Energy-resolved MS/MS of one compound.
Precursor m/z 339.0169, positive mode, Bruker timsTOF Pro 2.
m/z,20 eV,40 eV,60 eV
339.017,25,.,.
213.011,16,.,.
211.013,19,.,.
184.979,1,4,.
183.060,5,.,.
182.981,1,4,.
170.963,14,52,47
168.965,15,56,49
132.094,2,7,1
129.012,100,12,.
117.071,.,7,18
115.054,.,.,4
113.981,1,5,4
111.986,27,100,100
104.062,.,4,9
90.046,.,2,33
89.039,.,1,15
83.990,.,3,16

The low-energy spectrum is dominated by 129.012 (C4H5N2OS+), the high-energy spectrum by 111.986 (C4H2NOS+).
Question: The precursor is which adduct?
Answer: [M+H]+
Question: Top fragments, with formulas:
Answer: 211.013 C10H12Br+, 129.012 C4H5N2OS+, 117.071 C9H9+, 111.986 C4H2NOS+, 83.990 C3H2NS+
Question: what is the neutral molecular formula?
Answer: C14H15BrN2OS
Question: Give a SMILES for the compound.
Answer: CC(C)(CNC(=O)c1cscn1)c1ccc(Br)cc1
Question: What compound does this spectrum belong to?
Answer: N-[2-(4-bromophenyl)-2-methylpropyl]-1,3-thiazole-4-carboxamide
